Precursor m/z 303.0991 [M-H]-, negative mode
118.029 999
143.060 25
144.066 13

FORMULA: C15H16N2O5
FRAGMENTS: 118.029 C7H4NO-
SMILES: N#Cc1ccc(OCC(=O)N2CCOCC2CC(=O)O)cc1
INSTRUMENT: Bruker timsTOF Pro 2
COLLISION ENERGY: 40 eV
CCS: 190.5
